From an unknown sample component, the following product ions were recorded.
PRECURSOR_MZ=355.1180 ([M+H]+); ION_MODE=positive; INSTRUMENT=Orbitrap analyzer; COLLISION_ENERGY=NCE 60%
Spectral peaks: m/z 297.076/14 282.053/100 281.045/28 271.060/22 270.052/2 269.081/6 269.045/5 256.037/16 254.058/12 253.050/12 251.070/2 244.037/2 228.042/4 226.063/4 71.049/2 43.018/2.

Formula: C20H18O6
Class: 1-benzopyrans
Groups: phenol, methoxy, benzene ring
Smiles: COc1cccc2oc3cc4c(c(O)c3c(=O)c12)C1CCCC(C)(O4)O1
Name: Chaetoxanthone B
